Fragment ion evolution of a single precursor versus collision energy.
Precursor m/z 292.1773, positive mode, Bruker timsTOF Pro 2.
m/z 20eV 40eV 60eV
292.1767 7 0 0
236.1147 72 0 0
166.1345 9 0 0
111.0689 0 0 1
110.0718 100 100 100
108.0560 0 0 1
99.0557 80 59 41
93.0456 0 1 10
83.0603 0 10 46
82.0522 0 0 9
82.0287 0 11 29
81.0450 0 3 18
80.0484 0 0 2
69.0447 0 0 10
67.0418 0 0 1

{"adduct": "[M+H]+", "fragments": "236.1147 C10H14N5O2+, 110.0718 C5H8N3+, 99.0557 C4H7N2O+, 83.0603 C4H7N2+, 82.0287 C4H4NO+, 81.0450 C4H5N2+", "formula": "C14H21N5O2", "smiles": "Cc1cc(NC(=O)C(C)Nc2cnn(C(C)(C)C)c2)on1", "name": "2-[(1-tert-butyl-1H-pyrazol-4-yl)amino]-N-(3-methyl-1,2-oxazol-5-yl)propanamide"}
